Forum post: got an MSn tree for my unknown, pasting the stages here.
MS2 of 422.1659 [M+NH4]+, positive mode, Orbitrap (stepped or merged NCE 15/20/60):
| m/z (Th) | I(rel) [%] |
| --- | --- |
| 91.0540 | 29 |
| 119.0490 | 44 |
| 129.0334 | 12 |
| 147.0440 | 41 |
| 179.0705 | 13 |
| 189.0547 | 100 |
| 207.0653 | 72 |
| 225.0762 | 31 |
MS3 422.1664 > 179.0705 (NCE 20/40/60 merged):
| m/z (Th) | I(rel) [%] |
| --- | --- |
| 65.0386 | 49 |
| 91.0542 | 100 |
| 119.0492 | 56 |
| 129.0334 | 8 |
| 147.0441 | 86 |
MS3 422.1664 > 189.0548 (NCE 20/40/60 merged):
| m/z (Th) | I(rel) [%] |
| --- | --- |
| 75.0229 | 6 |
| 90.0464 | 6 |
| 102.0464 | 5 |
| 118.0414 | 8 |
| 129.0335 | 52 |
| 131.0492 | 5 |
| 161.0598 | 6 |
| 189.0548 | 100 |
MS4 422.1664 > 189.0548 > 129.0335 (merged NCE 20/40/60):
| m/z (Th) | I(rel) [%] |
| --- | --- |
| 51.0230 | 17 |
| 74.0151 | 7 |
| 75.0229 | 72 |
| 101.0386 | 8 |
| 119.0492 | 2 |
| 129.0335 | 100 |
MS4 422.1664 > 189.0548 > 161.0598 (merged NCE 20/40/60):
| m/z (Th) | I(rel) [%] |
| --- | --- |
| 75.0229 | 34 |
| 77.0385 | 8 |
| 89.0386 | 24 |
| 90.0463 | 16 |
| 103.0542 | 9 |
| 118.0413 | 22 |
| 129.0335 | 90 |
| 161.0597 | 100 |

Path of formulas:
C17H28NO11+ -(C7H17NO8)-> C10H11O3+
C17H28NO11+ -(C6H19NO8)-> C11H9O3+ -(C2H4O2)-> C9H5O+
C17H28NO11+ -(C6H19NO8)-> C11H9O3+ -(CO)-> C10H9O2+
Predicted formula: C17H24O11
npclassifier: Terpenoids / Monoterpenoids / Iridoids monoterpenoids
Proposed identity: Theviridoside
Identify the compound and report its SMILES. COC(=O)C1=COC(OC2OC(CO)C(O)C(O)C2O)C2C(CO)=CCC12O
